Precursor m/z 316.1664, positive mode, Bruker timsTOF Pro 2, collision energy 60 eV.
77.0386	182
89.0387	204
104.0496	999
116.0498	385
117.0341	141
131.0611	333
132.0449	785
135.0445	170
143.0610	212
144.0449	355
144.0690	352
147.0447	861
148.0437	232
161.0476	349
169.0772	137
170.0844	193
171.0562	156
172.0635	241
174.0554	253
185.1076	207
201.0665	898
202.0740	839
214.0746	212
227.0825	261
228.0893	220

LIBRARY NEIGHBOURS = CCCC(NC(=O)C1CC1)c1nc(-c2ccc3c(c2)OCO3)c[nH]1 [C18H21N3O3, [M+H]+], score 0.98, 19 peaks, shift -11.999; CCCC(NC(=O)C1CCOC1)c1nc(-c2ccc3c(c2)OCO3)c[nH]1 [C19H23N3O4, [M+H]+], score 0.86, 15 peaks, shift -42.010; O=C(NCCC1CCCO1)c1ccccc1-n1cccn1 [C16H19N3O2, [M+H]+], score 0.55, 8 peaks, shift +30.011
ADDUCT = [M+H]+
FORMULA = C17H21N3O3
PRECURSOR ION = C17H22N3O3+
FRAGMENTS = 228.0893 C13H12N2O2+, 227.0825 C13H11N2O2+, 202.0740 C11H10N2O2+, 201.0665 C11H9N2O2+, 172.0635 C10H8N2O+, 144.0690 C9H8N2+, 131.0611 C8H7N2+, 104.0496 C7H6N+
GROUPS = amide, benzene ring, imidazole
SMILES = CCCC(NC(=O)CC)c1nc(-c2ccc3c(c2)OCO3)c[nH]1
